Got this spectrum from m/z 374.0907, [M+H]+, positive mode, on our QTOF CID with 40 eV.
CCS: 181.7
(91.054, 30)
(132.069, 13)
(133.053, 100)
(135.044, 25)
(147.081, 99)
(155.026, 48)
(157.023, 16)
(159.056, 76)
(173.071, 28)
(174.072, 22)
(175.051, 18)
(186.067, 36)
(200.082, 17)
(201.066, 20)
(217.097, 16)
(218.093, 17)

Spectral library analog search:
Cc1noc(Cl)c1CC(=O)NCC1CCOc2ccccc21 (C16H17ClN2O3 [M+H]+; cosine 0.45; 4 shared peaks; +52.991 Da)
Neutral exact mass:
373.0829
Candidate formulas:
C9H18ClFN7O4P (+1.0 ppm), C18H16ClN3O4 (+1.3 ppm), C20H7N9 (+2.6 ppm), C10H20ClN5O6S (+3.1 ppm), C9H15ClF3N9S (+6.0 ppm); 137 CHNOPSFCl formulas within 10 ppm
Identify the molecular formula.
C18H16ClN3O4
RDB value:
12
Which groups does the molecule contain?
amide; methoxy; benzene ring; aryl chloride
Which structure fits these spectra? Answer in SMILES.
COc1ccc(-c2nonc2NC(=O)C(C)Oc2ccccc2Cl)cc1
